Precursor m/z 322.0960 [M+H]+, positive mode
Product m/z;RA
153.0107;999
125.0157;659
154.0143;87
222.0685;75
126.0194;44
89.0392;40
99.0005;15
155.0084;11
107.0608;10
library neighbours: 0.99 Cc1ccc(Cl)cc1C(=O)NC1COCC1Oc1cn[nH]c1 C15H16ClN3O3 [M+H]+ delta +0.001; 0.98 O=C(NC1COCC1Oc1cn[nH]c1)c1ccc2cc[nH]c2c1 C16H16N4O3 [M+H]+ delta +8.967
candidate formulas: C14H8FN9 (+0.2 ppm), C15H16ClN3O3 (+2.2 ppm), C21H11N3O (-4.6 ppm); 68 CHNOPSFCl formulas within 10 ppm
formula: C15H16ClN3O3
smiles: Cc1c(Cl)cccc1C(=O)NC1COCC1Oc1cn[nH]c1
instrument: Bruker timsTOF Pro 2
collision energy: 40 eV
ccs: 170.1
